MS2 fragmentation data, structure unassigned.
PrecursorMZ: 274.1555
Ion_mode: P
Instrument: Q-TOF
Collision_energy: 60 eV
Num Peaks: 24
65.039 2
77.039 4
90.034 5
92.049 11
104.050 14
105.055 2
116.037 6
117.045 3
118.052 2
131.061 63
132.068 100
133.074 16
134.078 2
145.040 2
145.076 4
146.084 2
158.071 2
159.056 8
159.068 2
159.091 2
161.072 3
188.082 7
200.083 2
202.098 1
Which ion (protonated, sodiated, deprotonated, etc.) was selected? [M+H]+
Neutral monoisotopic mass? 273.1477
Annotated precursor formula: C15H20N3O2+
Assigned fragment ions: 188.082 C10H10N3O+, 159.056 C9H7N2O+, 132.068 C8H8N2+, 131.061 C8H7N2+, 116.037 C7H4N2+, 104.050 C7H6N+, 92.049 C6H6N+, 90.034 C6H4N+
What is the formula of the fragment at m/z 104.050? C7H6N+
Assign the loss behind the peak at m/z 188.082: C5H10O
Do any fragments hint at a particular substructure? 77.039 = phenyl
Molecular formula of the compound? C15H19N3O2
Hydrogen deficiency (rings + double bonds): 8
What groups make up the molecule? amide, benzene ring, imidazole
Tentative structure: CC1CN(C(=O)c2ccc3c(c2)ncn3C)CCCO1
